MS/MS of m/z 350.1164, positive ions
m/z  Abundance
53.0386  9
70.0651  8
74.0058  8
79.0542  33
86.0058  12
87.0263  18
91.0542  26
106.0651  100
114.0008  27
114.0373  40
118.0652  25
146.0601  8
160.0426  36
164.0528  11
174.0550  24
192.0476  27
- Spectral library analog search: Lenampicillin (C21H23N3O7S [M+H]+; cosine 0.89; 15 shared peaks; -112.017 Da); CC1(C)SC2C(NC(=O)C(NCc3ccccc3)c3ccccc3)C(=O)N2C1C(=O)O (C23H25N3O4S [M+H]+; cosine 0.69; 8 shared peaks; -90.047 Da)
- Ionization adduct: [M+H]+
- Formula: C16H19N3O4S
- Peak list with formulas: 192.0476 C10H10NOS+; 160.0426 C6H10NO2S+; 114.0373 C5H8NS+; 106.0651 C7H8N+; 79.0542 C6H7+
- Interpret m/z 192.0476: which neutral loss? C6H10N2O3
- What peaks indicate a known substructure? 91.0542 = benzyl/tropylium
- Pathway, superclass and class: Amino acids and Peptides; β-lactams; Penicillins
- What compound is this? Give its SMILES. O=C1C(NC(=O)C(N)c2ccccc2)C2SC(C)(C)C(C(=O)O)N12
- Record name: Ampicillin
- Natural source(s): Streptomyces niveus, Streptomyces koyangensis, Streptomyces hygroscopicus, Streptomyces albidoflavus
- Instrument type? Orbitrap ID-X, MSn scans merged into one pseudo-MS2
- CE: NCE 15/20/40/60 merged
